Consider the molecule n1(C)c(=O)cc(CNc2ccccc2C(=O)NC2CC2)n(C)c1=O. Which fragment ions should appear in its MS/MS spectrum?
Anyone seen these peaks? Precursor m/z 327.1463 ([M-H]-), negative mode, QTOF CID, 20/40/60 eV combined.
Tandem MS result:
139.051:100[C6H7N2O2-] 187.088:44[C11H11N2O-] 239.082:39 145.040:24[C8H5N2O-] 82.030:10[C4H4NO-] 198.042:8 131.038:6 327.148:5[C17H19N4O3-] 198.048:3 185.070:3
CCS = 177.4
